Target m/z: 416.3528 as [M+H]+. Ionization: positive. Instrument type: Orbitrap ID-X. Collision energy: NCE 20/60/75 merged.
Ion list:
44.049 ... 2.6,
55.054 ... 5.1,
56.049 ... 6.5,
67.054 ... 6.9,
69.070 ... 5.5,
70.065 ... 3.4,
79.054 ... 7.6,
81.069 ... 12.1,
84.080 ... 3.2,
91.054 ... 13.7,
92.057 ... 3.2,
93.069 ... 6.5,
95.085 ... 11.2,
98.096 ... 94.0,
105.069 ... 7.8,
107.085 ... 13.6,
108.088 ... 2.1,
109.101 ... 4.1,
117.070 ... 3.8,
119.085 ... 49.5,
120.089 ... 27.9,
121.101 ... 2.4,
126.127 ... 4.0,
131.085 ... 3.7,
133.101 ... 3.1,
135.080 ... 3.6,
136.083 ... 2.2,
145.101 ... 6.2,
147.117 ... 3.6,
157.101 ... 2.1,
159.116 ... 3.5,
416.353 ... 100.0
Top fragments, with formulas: 119.085 C9H11+; 98.096 C6H12N+; 91.054 C7H7+. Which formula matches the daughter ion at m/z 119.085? C9H11+. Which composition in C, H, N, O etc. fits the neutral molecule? C27H45NO2. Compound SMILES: CC1CCC2C(C)C3CCC4C(CC5C4CC(O)C4CC(O)CCC45C)C3CN2C1. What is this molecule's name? Hupehenine. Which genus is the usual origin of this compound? Fritillaria.
